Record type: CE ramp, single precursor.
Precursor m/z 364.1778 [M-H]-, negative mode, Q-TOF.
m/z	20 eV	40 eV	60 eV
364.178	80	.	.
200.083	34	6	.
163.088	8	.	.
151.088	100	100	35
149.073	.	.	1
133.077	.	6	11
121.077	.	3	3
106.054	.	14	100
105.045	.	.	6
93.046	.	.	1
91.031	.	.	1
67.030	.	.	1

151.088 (C8H11N2O-) rules the low-energy spectrum, and 106.054 (C6H6N2-) rules the high-energy one.
Major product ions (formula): 200.083 C11H10N3O-; 151.088 C8H11N2O-; 133.077 C8H9N2-; 106.054 C6H6N2-
Q: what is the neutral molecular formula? C20H23N5O2
Molecular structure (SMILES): O=C(NCC1CCCOC1c1cn[nH]c1)c1cccc(Cn2ccnc2)c1
